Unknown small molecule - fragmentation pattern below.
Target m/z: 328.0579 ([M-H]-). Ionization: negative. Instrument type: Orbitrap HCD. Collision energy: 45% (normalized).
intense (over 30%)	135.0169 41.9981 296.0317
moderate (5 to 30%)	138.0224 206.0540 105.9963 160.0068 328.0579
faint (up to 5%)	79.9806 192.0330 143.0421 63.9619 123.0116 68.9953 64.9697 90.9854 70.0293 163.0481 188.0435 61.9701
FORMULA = C10H14F3N3O4S
SMILES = COCCS(=O)(=O)NC(=O)C(C)n1ccc(C(F)(F)F)n1
